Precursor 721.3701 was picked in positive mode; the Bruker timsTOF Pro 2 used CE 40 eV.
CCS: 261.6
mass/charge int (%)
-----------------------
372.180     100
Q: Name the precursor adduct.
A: [2M+Na]+
Q: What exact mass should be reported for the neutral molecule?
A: 349.1903
Q: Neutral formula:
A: C20H23N5O
